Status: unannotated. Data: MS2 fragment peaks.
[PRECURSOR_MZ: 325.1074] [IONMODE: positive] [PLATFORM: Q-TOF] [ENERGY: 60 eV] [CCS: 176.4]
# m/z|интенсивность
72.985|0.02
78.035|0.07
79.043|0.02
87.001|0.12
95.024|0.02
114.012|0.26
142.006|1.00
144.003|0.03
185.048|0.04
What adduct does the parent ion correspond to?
[M+H]+
Neutral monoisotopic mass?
324.0989
For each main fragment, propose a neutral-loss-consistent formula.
142.006 C6H5ClNO+, 114.012 C5H5ClN+, 78.035 C5H4N+
Write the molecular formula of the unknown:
C14H17ClN4O3
Total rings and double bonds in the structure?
8
Molecule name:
ethyl 1-{2-[(4-chloro-1-methyl-1H-pyrrol-2-yl)formamido]ethyl}-1H-imidazole-4-carboxylate
Propose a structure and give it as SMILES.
C(=O)(OCC)c1cn(CCNC(=O)c2cc(Cl)cn2C)cn1
